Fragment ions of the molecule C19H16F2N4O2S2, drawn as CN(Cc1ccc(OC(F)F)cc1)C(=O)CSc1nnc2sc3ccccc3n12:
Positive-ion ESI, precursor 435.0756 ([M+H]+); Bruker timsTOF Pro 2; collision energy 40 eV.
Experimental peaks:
# above 30% of base peak
107.049 [C7H7O+],157.046,247.996
# 5-30%
177.979,191.982,192.988,205.985,220.001
# below 5%
176.028 [C8H6N3S+],228.084 [C11H12F2NO2+],237.049
